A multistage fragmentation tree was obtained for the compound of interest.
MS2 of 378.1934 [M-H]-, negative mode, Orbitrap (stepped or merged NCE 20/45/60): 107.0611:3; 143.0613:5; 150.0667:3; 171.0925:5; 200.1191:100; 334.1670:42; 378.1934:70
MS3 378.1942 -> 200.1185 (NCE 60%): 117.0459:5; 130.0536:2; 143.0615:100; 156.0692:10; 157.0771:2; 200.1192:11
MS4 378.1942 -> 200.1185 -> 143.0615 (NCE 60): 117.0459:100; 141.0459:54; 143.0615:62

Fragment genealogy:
C21H24N5O2- -(C9H10N2O2)-> C12H14N3- -(C3H7N)-> C9H7N2-
formula	C21H25N5O2
smiles	CC1Cc2c(C(=O)N3CCC(c4c[nH]c5ncccc45)CC3)n[nH]c2C(C)O1
